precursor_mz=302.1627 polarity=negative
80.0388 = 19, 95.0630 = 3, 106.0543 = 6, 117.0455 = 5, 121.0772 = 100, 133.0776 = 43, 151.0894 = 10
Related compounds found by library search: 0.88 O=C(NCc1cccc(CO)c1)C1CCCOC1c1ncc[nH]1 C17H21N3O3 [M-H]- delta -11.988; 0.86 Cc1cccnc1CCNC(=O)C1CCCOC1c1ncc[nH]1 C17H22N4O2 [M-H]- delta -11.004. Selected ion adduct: [M-H]-. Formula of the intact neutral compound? C15H21N5O2. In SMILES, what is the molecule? Cc1cc(C(=O)NCC2CCCOC2c2ccn[nH]2)n(C)n1. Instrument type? Bruker timsTOF Pro 2. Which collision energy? 40 eV. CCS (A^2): 176.4.
